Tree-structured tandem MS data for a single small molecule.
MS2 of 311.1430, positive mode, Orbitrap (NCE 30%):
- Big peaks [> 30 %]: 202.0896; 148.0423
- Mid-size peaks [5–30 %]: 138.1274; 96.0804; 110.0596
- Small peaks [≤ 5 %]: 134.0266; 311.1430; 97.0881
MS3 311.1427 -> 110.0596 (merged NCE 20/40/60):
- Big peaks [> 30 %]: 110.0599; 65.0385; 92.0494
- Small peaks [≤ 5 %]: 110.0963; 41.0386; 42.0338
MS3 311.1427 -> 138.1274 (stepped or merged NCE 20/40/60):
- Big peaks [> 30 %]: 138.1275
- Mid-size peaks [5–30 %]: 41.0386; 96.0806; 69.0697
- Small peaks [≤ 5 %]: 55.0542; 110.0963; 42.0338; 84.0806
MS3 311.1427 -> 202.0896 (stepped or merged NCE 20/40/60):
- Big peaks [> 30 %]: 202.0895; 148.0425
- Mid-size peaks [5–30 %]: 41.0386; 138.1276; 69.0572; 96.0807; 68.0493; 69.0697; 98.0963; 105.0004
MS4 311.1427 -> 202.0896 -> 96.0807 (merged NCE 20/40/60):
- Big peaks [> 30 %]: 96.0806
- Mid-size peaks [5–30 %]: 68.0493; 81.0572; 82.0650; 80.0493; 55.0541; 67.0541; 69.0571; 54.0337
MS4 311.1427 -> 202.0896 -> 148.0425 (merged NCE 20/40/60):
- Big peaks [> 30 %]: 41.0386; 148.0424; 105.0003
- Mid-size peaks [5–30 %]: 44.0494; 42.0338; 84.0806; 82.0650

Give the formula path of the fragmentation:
C15H23N2O3S+ -(C9H15NO2S)-> C6H8NO+
C15H23N2O3S+ -(C6H7NO3S)-> C9H16N+
C15H23N2O3S+ -(C6H7NO)-> C9H16NO2S+ -(C3H6O2S)-> C6H10N+
C15H23N2O3S+ -(C6H7NO)-> C9H16NO2S+ -(C4H6)-> C5H10NO2S+
{"adduct": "[M+H]+", "formula": "C15H22N2O3S", "smiles": "Cc1cccc(OCC2CCCN(S(=O)(=O)C3CC3)C2)n1"}
